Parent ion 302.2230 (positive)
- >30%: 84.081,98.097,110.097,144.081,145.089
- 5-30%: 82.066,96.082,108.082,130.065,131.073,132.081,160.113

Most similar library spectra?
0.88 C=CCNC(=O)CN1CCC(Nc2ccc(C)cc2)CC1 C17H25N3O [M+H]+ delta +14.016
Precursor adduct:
[M+H]+
Possible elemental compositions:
C18H27N3O (+1.0 ppm), C16H32NO2P (-4.5 ppm), C17H32ClNO (-5.0 ppm), C11H24FN9 (+6.2 ppm); 7 CHNOPSFCl formulas within 10 ppm
So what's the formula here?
C18H27N3O
Which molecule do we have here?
2-{4-[(4-methylphenyl)amino]piperidin-1-yl}-N-(prop-2-en-1-yl)propanamide
Proposed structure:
C=CCNC(=O)C(C)N1CCC(Nc2ccc(C)cc2)CC1
MS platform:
Bruker timsTOF Pro 2
Which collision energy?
60 eV
CCS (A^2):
178.3
